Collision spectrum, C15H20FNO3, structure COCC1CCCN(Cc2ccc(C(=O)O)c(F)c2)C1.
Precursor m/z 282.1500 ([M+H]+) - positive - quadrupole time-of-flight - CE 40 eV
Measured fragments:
[77.0399  4; 96.0820  9; 98.0975  3; 105.0346  6; 114.0921  10; 125.0404  86; 153.0356  100; 196.0776  3; 282.1511  4]
CCS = 169.8
